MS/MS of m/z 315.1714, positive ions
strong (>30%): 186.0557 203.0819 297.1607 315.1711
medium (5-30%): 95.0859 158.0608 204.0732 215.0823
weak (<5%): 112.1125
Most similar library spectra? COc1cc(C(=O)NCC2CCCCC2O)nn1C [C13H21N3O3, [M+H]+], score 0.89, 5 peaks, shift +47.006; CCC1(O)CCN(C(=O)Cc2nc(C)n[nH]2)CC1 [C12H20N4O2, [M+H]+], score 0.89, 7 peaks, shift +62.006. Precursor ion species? [M+H]+. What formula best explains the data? C18H22N2O3. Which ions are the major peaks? 297.1607 C18H21N2O2+; 215.0823 C12H11N2O2+; 203.0819 C11H11N2O2+; 186.0557 C11H8NO2+; 158.0608 C10H8NO+; 95.0859 C7H11+. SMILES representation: COc1nc(C(=O)NCC2CCCCC2O)cc2ccccc12. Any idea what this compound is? N-[(2-hydroxycyclohexyl)methyl]-1-methoxyisoquinoline-3-carboxamide. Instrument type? Bruker timsTOF Pro 2. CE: 20 eV.
